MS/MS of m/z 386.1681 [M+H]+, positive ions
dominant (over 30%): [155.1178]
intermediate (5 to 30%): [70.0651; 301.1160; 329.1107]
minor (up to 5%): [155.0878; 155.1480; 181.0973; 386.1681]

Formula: C18H22F3N3O3
Calculated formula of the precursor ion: C18H23F3N3O3+
Write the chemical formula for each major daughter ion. 329.1107 C15H16F3N2O3+; 301.1160 C14H16F3N2O2+; 155.1178 C8H15N2O+; 70.0651 C4H8N+
Are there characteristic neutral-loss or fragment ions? 70.0651 = pyrrolinium (proline/pyrrolidine immonium)
Anyone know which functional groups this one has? amide, urea, benzene ring, pyrrolidine, trifluoromethyl
Annotated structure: O=C(NC1CC1)C1CCCN1C(=O)NCCc1ccc(OC(F)(F)F)cc1
Instrument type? Orbitrap ID-X
Collision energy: NCE 15%
